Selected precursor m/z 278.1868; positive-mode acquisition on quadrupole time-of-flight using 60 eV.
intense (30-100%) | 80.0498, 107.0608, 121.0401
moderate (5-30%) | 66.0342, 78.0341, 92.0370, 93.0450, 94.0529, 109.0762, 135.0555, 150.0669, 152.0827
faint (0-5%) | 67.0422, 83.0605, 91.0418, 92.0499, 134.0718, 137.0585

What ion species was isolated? [M+H]+
Which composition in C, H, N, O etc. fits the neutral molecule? C15H23N3O2
So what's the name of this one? 6-(methylamino)-N-[1-(oxan-4-yl)propyl]pyridine-3-carboxamide
Top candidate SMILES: CCC(NC(=O)c1ccc(NC)nc1)C1CCOCC1
